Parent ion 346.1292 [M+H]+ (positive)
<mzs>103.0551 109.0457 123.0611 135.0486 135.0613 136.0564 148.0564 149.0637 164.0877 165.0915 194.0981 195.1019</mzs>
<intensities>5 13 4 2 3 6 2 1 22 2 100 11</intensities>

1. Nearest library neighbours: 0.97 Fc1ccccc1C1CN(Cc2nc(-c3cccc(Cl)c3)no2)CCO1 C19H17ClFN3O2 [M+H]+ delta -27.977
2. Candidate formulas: C14H15F4N5O (+1.9 ppm), C13H20ClN5O4 (+4.5 ppm), C11H16FN7O5 (+6.5 ppm), C12H24ClNO8 (+8.3 ppm); 66 CHNOPSFCl formulas within 10 ppm
3. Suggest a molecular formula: C14H15F4N5O
4. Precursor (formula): C14H16F4N5O+
5. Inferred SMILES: Fc1ccccc1C1CN(Cc2nnnn2CC(F)(F)F)CCO1
6. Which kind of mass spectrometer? Bruker timsTOF Pro 2
7. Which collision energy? 20/40/60 eV combined
8. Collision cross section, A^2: 173.3
